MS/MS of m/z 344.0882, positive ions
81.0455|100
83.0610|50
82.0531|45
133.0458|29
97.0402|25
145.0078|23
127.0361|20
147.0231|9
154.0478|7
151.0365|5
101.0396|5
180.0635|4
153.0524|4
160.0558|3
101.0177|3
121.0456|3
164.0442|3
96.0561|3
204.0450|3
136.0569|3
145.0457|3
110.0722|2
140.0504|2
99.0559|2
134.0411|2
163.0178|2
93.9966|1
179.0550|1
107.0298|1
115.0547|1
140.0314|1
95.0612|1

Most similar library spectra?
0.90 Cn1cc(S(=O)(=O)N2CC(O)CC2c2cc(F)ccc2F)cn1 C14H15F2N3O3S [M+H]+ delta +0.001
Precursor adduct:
[M+H]+
Based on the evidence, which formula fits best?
C14H15F2N3O3S
Annotated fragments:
127.0361 C7H5F2+, 83.0610 C4H7N2+, 82.0531 C4H6N2+
Molecular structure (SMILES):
Cn1nccc1S(=O)(=O)N1CC(O)CC1c1cc(F)ccc1F
MS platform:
Bruker timsTOF Pro 2
Which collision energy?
60 eV
CCS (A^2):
167.9
